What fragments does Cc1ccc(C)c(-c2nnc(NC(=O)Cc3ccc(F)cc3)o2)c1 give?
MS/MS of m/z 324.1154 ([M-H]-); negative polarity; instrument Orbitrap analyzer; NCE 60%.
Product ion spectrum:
intense | 135.0244 177.0460
moderate | 41.0140 [CHN2-] 173.0710
faint | 41.9980 [CNO-] 68.0010 [C2N2O-] 109.0452 [C7H6F-]
